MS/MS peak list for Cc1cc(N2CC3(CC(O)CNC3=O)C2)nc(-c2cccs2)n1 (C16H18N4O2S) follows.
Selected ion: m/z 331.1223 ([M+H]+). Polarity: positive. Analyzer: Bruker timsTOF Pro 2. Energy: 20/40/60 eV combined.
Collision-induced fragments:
S (above 30% of base peak):
204.0597 [C10H10N3S+]	331.1230 [C16H19N4O2S+]
M (5-30%):
110.0063	134.0063	175.0331 [C9H7N2S+]	206.0622
W (below 5%):
177.0328	192.0598 [C9H10N3S+]
Ion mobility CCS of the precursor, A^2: 180.3
